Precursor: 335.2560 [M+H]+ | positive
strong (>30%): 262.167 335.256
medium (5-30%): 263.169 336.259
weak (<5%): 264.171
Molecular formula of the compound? C17H30N6O. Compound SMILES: C1CNCCN1c1cc(C2CCCN(C(=O)N(CC)CC)C2)n[nH]1. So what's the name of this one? N,N-diethyl-3-[5-(piperazin-1-yl)-1H-pyrazol-3-yl]piperidine-1-carboxamide. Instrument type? Bruker timsTOF Pro 2. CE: 20 eV. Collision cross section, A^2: 186.4.
